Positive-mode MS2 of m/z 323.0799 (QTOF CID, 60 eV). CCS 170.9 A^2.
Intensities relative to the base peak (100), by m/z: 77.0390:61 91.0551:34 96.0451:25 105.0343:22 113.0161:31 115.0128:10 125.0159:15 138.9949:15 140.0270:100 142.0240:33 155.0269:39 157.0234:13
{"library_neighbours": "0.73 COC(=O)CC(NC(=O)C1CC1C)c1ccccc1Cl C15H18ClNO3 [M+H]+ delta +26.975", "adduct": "[M+H]+", "formula": "C15H15ClN2O4", "precursor_ion": "C15H16ClN2O4+", "smiles": "N(C(=O)Cc1cc(C)on1)C(C(=O)OC)c1ccccc1Cl"}
